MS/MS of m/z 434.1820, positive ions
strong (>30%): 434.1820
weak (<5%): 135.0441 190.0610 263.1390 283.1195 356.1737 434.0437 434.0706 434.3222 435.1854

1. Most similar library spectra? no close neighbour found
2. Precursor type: [M+H]+
3. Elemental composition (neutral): C23H23N5O4
4. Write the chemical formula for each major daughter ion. 263.1390 C14H19N2O3+
5. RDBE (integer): 15
6. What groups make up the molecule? amide; benzene ring; pyridine; piperidine; pyrazole
7. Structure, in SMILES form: O=C(NCc1ccc2c(c1)OCO2)C1CCCN(C(=O)c2cc(-c3ccncc3)n[nH]2)C1
8. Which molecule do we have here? N-[(2H-1,3-BENZODIOXOL-5-YL)METHYL]-1-[5-(PYRIDIN-4-YL)-1H-PYRAZOLE-3-CARBONYL]PIPERIDINE-3-CARBOXAMIDE
9. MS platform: Orbitrap ID-X
10. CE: 20% (normalized)
